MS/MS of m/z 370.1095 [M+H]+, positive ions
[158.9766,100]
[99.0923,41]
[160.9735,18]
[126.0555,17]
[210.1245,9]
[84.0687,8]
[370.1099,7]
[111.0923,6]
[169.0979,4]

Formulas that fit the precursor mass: C15H20ClN5O2S (-1.1 ppm), C17H21Cl2N3O2 (+3.1 ppm), C13H21FNO8P (+9.1 ppm); 119 CHNOPSFCl formulas within 10 ppm. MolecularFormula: C17H21Cl2N3O2. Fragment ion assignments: 210.1245 C10H16N3O2+; 158.9766 C7H5Cl2+; 126.0555 C6H8NO2+; 99.0923 C5H11N2+; 84.0687 C4H8N2+. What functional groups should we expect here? imide, tertiary amine, benzene ring, piperazine, aryl chloride. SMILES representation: O=C1CCC(=O)N1CCN1CCN(Cc2ccc(Cl)cc2Cl)CC1. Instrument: Bruker timsTOF Pro 2. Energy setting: 40 eV. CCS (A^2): 188.9.
